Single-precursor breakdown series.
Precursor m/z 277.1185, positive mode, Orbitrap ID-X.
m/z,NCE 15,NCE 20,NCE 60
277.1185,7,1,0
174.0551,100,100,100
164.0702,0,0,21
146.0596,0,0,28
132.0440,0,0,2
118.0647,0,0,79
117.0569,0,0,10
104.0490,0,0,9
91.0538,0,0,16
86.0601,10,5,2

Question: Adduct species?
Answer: [M+H]+
Question: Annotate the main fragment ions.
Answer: 174.0551 C10H8NO2+; 146.0596 C9H8NO+; 118.0647 C8H8N+; 117.0569 C8H7N+; 91.0538 C7H7+; 86.0601 C4H8NO+
Question: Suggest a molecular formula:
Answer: C14H16N2O4
Question: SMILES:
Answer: O=C(O)CCCNC(=O)c1ccc2c(c1)CCC(=O)N2
